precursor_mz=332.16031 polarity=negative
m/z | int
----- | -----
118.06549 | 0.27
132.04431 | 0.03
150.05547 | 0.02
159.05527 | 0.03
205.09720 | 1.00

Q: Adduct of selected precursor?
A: [M-H]-
Q: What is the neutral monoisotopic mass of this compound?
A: 333.1689
Q: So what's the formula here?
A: C17H23N3O4
Q: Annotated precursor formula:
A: C17H22N3O4-
Q: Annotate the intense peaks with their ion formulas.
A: 205.09720 C11H13N2O2-, 118.06549 C8H8N-
Q: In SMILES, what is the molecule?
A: C1CC(NC(=O)Nc2ccc3c(c2)CN(C(=O)OC)CC3)CCO1
Q: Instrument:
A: Orbitrap ID-X
Q: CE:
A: NCE 60
